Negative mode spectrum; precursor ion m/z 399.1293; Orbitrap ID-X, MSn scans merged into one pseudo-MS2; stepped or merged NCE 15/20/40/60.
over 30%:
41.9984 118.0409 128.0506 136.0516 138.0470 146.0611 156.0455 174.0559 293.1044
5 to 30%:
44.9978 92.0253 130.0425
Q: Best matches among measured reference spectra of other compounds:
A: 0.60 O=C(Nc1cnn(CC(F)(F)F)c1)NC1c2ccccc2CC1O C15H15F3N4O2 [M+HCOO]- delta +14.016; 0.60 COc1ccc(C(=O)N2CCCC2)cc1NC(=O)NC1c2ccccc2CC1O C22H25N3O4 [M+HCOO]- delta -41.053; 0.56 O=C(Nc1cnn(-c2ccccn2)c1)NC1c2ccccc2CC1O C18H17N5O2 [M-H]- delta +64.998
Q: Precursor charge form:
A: [M+HCOO]-
Q: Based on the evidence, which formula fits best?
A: C16H17F3N4O2
Q: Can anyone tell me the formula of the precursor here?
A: C17H18F3N4O4-
Q: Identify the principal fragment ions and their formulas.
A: 174.0559 C10H8NO2-; 146.0611 C9H8NO-; 128.0506 C9H6N-
Q: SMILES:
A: O=C(NCc1nccn1CC(F)(F)F)NC1c2ccccc2CC1O
